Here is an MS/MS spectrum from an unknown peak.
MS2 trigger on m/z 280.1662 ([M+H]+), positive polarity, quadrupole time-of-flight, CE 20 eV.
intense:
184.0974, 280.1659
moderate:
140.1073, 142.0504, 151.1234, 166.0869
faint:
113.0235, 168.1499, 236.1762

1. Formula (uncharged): C14H21N3O3
2. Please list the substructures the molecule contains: carboxylic acid; amide; pyrazole
3. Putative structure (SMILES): Cc1cc(C)n(CC(C)CNC(=O)C2(C(=O)O)CC2)n1
4. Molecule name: 1-{[3-(3,5-dimethyl-1H-pyrazol-1-yl)-2-methylpropyl]carbamoyl}cyclopropane-1-carboxylic acid
